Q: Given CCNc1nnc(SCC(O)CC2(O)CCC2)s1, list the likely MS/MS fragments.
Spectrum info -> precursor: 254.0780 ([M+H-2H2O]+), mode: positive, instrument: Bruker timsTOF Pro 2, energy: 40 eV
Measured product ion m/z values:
Major [above 30% of base peak]: m/z 128.029 [C4H6N3S+] 254.078 [C11H16N3S2+] 116.062 162.019
Moderate [5-30%]: m/z 88.023 77.039 [C6H5+] 162.015 [C4H8N3S2+] 97.011 [C5H5S+] 91.055 [C7H7+]
Ion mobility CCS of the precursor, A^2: 156.5
